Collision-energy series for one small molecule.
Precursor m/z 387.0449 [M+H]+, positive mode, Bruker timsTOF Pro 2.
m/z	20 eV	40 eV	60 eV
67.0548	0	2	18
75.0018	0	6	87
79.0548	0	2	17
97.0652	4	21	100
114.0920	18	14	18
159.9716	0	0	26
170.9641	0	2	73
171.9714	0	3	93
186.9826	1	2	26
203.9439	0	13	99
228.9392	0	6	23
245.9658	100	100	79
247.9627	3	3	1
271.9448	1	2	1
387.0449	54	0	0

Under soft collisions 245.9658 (C8H6Cl2N3S+) leads; under hard collisions 97.0652 (C6H9O+) leads.
FRAGMENTS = 245.9658 C8H6Cl2N3S+, 228.9392 C8H3Cl2N2S+, 114.0920 C6H12NO+, 97.0652 C6H9O+, 79.0548 C6H7+, 67.0548 C5H7+
FORMULA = C15H16Cl2N4O2S
SMILES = NC(C(=O)Nc1nnc(-c2c(Cl)cccc2Cl)s1)C1CCOCC1
NAME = 2-amino-N-[5-(2,6-dichlorophenyl)-1,3,4-thiadiazol-2-yl]-2-(oxan-4-yl)acetamide
